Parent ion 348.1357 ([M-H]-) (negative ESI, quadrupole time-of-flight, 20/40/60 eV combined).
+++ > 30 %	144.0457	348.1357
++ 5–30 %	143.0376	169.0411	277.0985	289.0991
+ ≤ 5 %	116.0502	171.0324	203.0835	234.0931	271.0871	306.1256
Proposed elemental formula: C20H19N3O3
Total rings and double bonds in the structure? 13
Contained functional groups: amide, benzene ring, pyridine
Elucidated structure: O=C(NC(CNC(C)=O)c1ccccc1)c1c[nH]c(=O)c2ccccc12
